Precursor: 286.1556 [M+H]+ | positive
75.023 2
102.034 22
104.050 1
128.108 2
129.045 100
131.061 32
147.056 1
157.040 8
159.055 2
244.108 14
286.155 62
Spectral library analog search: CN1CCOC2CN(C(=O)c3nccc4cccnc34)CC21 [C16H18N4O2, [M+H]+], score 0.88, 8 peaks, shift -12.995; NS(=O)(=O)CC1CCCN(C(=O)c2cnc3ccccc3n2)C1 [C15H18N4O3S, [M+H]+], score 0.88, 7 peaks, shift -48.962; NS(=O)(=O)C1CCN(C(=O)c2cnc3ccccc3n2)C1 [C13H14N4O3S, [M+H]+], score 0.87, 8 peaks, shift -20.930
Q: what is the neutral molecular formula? C16H19N3O2
Mass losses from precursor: C3H6 (propene) to 244.108
Annotated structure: CC(C)OC1CCN(C(=O)c2nccc3cccnc23)C1
MS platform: Bruker timsTOF Pro 2
CE: 20/40/60 eV combined
CCS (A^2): 165.6
